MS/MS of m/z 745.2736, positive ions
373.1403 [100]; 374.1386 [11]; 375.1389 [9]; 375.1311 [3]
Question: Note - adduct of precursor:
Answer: [2M+H]+
Question: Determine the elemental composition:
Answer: C17H22F2N2O3S
Question: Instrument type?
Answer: Bruker timsTOF Pro 2
Question: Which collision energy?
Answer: 20 eV
Question: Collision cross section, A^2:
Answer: 257.5
